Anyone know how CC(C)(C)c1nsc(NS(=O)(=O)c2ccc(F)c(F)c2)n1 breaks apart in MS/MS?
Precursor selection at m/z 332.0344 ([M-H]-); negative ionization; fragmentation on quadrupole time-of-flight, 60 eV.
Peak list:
30-100% at m/z 113.0167, 153.0268, 216.9888.
5-30% at m/z 103.9684, 104.9764, 129.0153, 133.0205, 176.9826.
0-5% at m/z 77.9661, 86.0031, 89.0036, 93.0149.
